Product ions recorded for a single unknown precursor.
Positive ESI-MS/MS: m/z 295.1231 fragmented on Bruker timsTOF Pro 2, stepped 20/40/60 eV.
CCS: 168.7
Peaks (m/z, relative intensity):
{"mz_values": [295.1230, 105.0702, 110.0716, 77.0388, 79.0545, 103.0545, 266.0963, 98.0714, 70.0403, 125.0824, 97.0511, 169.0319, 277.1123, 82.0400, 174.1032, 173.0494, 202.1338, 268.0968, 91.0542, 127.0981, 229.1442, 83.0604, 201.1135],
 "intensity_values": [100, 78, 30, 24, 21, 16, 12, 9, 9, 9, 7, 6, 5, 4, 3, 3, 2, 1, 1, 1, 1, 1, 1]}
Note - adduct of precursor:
[M+H]+
Elemental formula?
C13H18N4O2S
Give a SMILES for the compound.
CCn1cnnc1CNS(=O)(=O)c1cc(C)ccc1C
